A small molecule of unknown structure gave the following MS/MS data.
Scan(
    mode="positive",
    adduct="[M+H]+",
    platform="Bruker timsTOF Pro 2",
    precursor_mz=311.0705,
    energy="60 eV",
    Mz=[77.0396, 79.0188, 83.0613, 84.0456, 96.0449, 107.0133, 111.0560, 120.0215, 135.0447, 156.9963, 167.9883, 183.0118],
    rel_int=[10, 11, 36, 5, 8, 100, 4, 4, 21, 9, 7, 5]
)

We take [M+H]+, so the intact neutral weighs 311.0705 - 1.0073 = 310.0632 Da.
formula_candidates=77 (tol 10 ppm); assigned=C13H14N2O5S; error=+2.8 ppm; rdbe=8
Key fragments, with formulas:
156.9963 C6H5O3S+, loss of C7H10N2O2
135.0447 C8H7O2+, loss of C5H8N2O3S
107.0133 C6H3O2+, loss of C7H12N2O3S
96.0449 C5H6NO+, loss of C8H9NO4S
83.0613 C4H7N2+, loss of C9H8O5S
79.0188 C5H3O+, loss of C8H12N2O4S
77.0396 C6H5+, loss of C7H10N2O5S; phenyl
Fragment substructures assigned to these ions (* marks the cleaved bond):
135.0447 *c1ccc2c(c1)OCCO2
96.0449 *Cc1ocnc1C
Output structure Cc1ncoc1CNS(=O)(=O)c1ccc2c(c1)OCCO2, formula C13H14N2O5S.
